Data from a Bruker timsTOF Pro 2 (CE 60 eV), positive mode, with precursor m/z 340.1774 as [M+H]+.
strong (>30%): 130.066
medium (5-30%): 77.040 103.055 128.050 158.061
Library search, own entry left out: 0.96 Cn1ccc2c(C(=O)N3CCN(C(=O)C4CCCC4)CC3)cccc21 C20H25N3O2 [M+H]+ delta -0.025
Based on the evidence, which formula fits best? C18H21N5O2
Which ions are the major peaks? 158.061 C10H8NO+, 130.066 C9H8N+, 128.050 C9H6N+, 77.040 C6H5+
What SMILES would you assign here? Cn1ccc2c(C(=O)NCC3CC(c4nnc[nH]4)CC3O)cccc21
Compound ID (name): N-{[(1S,2S,4R)-2-hydroxy-4-(4H-1,2,4-triazol-3-yl)cyclopentyl]methyl}-1-methyl-1H-indole-4-carboxamide
